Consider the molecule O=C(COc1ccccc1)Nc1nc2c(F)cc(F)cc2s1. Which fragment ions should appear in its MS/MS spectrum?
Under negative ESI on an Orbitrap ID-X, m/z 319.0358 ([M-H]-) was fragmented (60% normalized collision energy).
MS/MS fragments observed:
57.975 | 4 / 93.034 | 100 C6H5O- / 144.986 | 12 C7HN2S- / 164.992 | 14 C7H2FN2S- / 169.987 | 17 C7H2F2NS- / 183.990 | 35 C7H2F2N2S- / 184.998 | 78 C7H3F2N2S- / 261.029 | 6
